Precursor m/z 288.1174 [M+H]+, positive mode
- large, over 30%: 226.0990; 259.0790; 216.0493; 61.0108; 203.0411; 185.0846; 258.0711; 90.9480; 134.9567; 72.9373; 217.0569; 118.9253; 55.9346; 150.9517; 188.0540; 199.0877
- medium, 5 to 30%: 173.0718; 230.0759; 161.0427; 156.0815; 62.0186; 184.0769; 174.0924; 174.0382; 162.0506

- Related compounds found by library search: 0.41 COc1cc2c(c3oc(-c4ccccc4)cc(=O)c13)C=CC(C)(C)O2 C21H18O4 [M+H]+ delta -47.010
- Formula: C15H17N3OS
- Calculated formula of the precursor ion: C15H18N3OS+
- Product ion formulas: 259.0790 C13H13N3OS+; 258.0711 C13H12N3OS+; 230.0759 C12H12N3S+; 217.0569 C12H11NOS+; 216.0493 C12H10NOS+; 188.0540 C11H10NS+; 174.0382 C10H8NS+
- Structural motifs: lactam; benzene ring; thiazole
- Top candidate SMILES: CCNc1nc(-c2ccc3c(c2)CC(=O)N3C)c(C)s1
- Instrument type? Orbitrap ID-X
- Energy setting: NCE 60%
